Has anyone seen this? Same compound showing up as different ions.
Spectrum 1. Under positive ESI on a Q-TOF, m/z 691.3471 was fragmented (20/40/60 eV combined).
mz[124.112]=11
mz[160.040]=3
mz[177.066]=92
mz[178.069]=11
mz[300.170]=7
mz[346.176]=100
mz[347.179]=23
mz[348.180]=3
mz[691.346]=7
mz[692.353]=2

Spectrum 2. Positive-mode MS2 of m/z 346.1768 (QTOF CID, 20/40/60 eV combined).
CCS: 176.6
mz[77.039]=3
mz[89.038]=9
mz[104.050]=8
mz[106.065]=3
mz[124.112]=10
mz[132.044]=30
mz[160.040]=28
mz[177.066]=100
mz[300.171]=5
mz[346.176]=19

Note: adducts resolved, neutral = 345.1699 from 691.3471 as [2M+H]+; 345.1695 from 346.1768 as [M+H]+.
{"formula": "C18H23N3O4", "fragments": "from the [2M+H]+ precursor, 346.176 C18H24N3O4+; 300.170 C17H22N3O2+; 177.066 C9H9N2O2+; 160.040 C9H6NO2+; 124.112 C8H14N+", "smiles": "C1CCCC2C1CC(C(=O)O)N2C(=O)c1ccc(CNC(N)=O)cc1"}
